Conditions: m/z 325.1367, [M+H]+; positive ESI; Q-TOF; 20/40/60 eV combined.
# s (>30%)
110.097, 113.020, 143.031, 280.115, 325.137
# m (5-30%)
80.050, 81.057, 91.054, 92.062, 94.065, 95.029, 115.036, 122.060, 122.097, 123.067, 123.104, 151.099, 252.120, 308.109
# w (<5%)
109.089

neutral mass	324.1285
precursor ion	C16H19F2N2O3+
fragments	280.115 C15H16F2NO2+, 143.031 C7H5F2O+, 110.097 C7H12N+
neutral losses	CH3NO (formamide (or NH3 + CO)) to 280.115
formula	C16H18F2N2O3
rdbe	8
groups	amide; benzene ring; pyrrolidine; aryl fluoride
smiles	NC(=O)C12CCCC1CN(C(=O)COc1cc(F)cc(F)c1)C2
